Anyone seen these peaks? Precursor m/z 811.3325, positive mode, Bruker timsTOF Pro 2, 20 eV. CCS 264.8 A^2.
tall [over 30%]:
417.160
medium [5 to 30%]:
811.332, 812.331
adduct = [2M+Na]+
formula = C20H24F2N2O4
precursor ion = C40H48F4N4NaO8+
fragments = 417.160 C20H24F2N2NaO4+
